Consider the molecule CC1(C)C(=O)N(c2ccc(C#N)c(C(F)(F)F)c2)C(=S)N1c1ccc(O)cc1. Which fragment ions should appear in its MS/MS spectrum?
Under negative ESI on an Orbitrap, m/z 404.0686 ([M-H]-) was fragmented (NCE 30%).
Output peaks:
30-100%: m/z 210.0267
5-30%: m/z 57.9749, 118.0288, 192.0473
0-5%: m/z 133.0647, 334.0247, 404.0663
